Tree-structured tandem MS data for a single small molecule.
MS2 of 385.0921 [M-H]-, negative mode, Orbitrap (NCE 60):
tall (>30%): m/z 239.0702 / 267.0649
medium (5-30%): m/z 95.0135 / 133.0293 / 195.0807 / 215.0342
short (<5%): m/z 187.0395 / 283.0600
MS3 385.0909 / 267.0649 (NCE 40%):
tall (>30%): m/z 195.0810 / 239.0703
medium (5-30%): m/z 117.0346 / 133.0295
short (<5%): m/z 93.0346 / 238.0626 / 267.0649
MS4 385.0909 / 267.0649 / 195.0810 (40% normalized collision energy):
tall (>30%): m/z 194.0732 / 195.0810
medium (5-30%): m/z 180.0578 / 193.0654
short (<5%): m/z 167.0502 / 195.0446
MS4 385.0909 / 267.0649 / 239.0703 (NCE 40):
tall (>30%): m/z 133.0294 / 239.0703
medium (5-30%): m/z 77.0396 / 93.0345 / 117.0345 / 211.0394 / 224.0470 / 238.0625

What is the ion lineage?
C20H17O8-, minus C4H6O4 gives C16H11O4-, minus C2O3 gives C14H11O-
C20H17O8-, minus C4H6O4 gives C16H11O4-, minus CO gives C15H11O3-
{"formula": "C20H18O8", "class": "Benzene and substituted derivatives / Biphenyls and derivatives", "smiles": "COc1cc(C2=CC(=O)OC2CC(=O)O)c(OC)c(O)c1-c1ccc(O)cc1"}
